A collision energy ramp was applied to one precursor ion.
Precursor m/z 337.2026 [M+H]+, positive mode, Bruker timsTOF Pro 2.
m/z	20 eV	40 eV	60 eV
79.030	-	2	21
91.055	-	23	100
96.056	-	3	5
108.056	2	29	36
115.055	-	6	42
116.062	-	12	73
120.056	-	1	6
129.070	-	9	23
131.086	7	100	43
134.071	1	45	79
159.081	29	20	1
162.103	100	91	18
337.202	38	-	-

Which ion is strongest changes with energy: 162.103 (C9H12N3+) at the low end, 91.055 (C7H7+) at the high end.
Q: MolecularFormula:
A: C20H24N4O
Q: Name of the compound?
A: 2-cyclopropyl-5-methyl-N-[1-(pyrimidin-2-yl)piperidin-3-yl]benzamide
Q: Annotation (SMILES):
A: Cc1ccc(C2CC2)c(C(=O)NC2CCCN(c3ncccn3)C2)c1
